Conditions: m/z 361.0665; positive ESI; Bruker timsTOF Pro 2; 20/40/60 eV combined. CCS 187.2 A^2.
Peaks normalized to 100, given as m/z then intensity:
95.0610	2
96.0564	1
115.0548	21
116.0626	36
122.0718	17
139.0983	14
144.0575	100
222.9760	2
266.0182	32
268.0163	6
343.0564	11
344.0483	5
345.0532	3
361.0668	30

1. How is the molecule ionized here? [M+H]+
2. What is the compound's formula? C16H17BrN4O
3. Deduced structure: C1(C(=O)NCCNc2cnccn2)CC1c1ccc(Br)cc1
4. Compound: 2-(4-bromophenyl)-N-{2-[(pyrazin-2-yl)amino]ethyl}cyclopropane-1-carboxamide
